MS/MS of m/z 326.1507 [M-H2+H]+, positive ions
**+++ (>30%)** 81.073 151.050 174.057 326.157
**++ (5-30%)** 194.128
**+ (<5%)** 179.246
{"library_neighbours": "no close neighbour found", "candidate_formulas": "C18H21N3O3 (+2.4 ppm), C12H23F2N3O5 (-4.6 ppm), C18H24ClF2N (+7.8 ppm); 37 CHNOPSFCl formulas within 10 ppm", "formula": "C18H21N3O3", "precursor_ion": "C18H20N3O3+", "fragments": "194.128 C10H16N3O+, 151.050 C7H7N2O2+", "smiles": "COc1ccc(C2CCN(C(=O)c3cc4n(n3)CCCO4)C2)cc1", "name": "3-(4-methoxyphenyl)-1-{5H,6H,7H-pyrazolo[3,2-b][1,3]oxazine-2-carbonyl}pyrrolidine", "instrument": "Bruker timsTOF Pro 2", "collision_energy": "40 eV", "ccs": "243.2"}
